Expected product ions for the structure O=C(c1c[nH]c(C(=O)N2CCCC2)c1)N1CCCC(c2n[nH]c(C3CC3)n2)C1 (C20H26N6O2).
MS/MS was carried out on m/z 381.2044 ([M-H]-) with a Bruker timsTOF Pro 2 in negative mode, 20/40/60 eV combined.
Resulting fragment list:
|| mass || int ||
|| 191.1304 || 1000 ||
|| 381.2050 || 903 ||
|| 310.1320 || 156 ||
|| 122.0720 || 115 ||
|| 135.0199 || 54 ||
|| 121.0642 || 36 ||
Collision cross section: 207.5
